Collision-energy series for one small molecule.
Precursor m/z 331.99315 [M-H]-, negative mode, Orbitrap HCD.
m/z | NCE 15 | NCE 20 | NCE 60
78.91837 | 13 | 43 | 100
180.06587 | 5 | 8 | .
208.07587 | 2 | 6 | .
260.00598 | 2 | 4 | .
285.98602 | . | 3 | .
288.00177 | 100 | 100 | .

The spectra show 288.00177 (C14H11BrNO-) as the strongest signal at low energy, with 78.91837 (Br-) taking its place at high energy.
Formula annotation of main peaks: 288.00177 C14H11BrNO-, 78.91837 Br-
Provide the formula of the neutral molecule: C15H12BrNO3
Class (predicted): Benzenoids > Benzene and substituted derivatives > Benzophenones
Which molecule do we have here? Bromfenac
Any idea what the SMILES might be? c1ccc(CC(=O)O)c(N)c1C(=O)c1ccc(Br)cc1
